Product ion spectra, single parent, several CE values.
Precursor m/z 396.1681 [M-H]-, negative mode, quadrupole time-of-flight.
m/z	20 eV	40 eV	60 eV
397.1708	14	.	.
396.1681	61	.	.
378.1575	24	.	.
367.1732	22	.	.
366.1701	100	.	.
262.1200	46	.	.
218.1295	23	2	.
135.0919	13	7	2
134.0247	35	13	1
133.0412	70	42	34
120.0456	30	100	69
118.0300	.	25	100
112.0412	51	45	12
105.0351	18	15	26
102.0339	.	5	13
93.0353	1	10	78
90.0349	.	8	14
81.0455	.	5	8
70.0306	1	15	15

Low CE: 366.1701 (C20H22N4O3-) most intense. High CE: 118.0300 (C7H4NO-) most intense.
Annotated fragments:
378.1575 C20H20N5O3-, 366.1701 C20H22N4O3-, 262.1200 C13H16N3O3-, 218.1295 C12H16N3O-, 135.0919 C8H11N2-, 134.0247 C7H4NO2-, 133.0412 C7H5N2O-, 120.0456 C7H6NO-
Assigned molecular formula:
C20H23N5O4
Identify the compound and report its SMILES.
Cn1nccc1C1C(C(=O)NCc2ccccc2[N+](=O)[O-])CCC(=O)N1C1CC1
